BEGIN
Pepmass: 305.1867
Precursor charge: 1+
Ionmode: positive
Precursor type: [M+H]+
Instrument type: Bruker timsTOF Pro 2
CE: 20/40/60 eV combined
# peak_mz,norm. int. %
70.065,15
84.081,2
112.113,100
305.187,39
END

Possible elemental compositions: C17H24N2O3 (+2.4 ppm), C16H29ClO3 (-3.6 ppm), C12H24F4N2O2 (+6.7 ppm), C17H27ClF2 (+8.2 ppm); 15 CHNOPSFCl formulas within 10 ppm. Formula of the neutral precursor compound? C17H24N2O3. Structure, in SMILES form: CCCN1CCCC1C(=O)NCCc1ccc(C(=O)O)cc1.
